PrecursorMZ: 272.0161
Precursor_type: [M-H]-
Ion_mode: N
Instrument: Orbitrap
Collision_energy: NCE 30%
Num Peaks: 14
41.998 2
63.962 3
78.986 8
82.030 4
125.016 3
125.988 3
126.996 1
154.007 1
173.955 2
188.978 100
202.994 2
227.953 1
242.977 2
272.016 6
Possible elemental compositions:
C6H9F2N3O5S (+1.0 ppm), C11H12ClNO3S (+2.7 ppm), C9H8F5NOS (-4.8 ppm); 22 CHNOPSFCl formulas within 5 ppm
What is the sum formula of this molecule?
C11H12ClNO3S
Peak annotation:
188.978 C7H6ClO2S-; 82.030 C4H4NO-; 78.986 CH3O2S-
Which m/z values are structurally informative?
41.998 = cyanate
Give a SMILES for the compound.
CS(=O)(=O)c1cc(C(=O)NC2CC2)ccc1Cl
Can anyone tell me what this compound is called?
4-chloro-N-cyclopropyl-3-methanesulfonylbenzamide
